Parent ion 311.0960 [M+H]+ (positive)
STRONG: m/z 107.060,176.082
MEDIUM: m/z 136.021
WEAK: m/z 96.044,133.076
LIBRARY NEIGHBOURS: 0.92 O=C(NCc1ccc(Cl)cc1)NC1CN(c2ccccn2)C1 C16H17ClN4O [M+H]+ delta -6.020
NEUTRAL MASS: 310.0888
FORMULA: C16H14N4OS
PRECURSOR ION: C16H15N4OS+
FRAGMENTS: 176.082 C9H10N3O+, 136.021 C7H6NS+, 107.060 C6H7N2+
SMILES: O=C(NC1CN(c2ccccn2)C1)c1nc2ccccc2s1
INSTRUMENT: Orbitrap ID-X
COLLISION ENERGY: NCE 60
